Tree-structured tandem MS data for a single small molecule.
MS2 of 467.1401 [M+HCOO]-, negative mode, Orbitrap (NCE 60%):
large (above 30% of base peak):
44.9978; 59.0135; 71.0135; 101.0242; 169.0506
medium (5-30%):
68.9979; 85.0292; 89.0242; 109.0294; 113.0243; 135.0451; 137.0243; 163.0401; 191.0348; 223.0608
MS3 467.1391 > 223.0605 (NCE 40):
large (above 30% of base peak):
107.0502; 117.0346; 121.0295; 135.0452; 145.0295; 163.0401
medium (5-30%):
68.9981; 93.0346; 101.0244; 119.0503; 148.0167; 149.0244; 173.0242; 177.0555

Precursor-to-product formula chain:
C18H27O14- -(C7H16O9)-> C11H11O5-
Question: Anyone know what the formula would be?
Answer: C17H26O12
Question: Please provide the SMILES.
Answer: O=C(OC)C1=COC(OC2OC(CO)C(O)C(O)C2O)C2C1(O)CC(O)C2(C)O
Question: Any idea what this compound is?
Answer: Lamiide
